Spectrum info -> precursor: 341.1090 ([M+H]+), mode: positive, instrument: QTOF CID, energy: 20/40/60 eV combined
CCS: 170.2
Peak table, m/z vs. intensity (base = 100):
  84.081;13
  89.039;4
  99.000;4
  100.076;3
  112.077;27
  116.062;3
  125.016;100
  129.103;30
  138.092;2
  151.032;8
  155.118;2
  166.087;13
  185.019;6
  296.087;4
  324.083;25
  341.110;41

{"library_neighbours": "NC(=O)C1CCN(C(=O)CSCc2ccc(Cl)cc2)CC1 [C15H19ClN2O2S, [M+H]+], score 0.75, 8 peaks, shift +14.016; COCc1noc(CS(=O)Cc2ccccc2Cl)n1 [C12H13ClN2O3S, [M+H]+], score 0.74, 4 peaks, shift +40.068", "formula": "C16H21ClN2O2S", "fragments": "324.083 C16H19ClNO2S+, 185.019 C9H10ClS+, 166.087 C9H12NO2+, 151.032 C7H7N2S+, 129.103 C6H13N2O+, 125.016 C5H5N2S+, 112.077 C6H10NO+, 84.081 C5H10N+", "smiles": "CC(SCc1cccc(Cl)c1)C(=O)N1CCCC(C(N)=O)C1", "name": "1-(2-{[(3-chlorophenyl)methyl]sulfanyl}propanoyl)piperidine-3-carboxamide"}
